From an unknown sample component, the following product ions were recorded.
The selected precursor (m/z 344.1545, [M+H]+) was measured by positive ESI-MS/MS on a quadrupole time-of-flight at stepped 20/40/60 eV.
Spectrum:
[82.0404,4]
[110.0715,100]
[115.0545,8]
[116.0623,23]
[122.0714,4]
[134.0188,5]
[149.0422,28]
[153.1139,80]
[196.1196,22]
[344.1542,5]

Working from [M+H]+: M = 344.1545 - 1.0073 = 343.1472 Da.
Mass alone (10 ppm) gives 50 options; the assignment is C17H21N5OS, error +1.6 ppm, RDBE 10.
With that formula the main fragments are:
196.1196 C8H14N5O+, loss of C9H8S
153.1139 C7H13N4+, loss of C10H9NOS
149.0422 C9H9S+, loss of C8H13N5O
134.0188 C8H6S+, loss of C9H16N5O
122.0714 C6H8N3+, loss of C11H14N2OS
116.0623 C9H8+, loss of C8H14N5OS
115.0545 C9H7+, loss of C8H15N5OS
110.0715 C5H8N3+, loss of C12H14N2OS
82.0404 C3H4N3+, loss of C14H18N2OS
Verdict: n12c(nnc1CN(C)C(=O)NC1CCSc3ccccc31)CCC2 (formula C17H21N5OS).
Stereochemical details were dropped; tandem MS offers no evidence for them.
